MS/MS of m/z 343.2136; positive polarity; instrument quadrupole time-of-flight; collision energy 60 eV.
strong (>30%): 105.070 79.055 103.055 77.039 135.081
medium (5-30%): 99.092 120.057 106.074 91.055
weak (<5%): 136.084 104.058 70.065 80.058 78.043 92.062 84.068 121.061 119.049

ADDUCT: [M+H]+
PRECURSOR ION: C19H27N4O2+
FORMULA: C19H26N4O2
SMILES: COc1ccccc1C(C)N1CCN(Cc2nnc(C3CC3)o2)CC1
NAME: 1-[(5-cyclopropyl-1,3,4-oxadiazol-2-yl)methyl]-4-[1-(2-methoxyphenyl)ethyl]piperazine
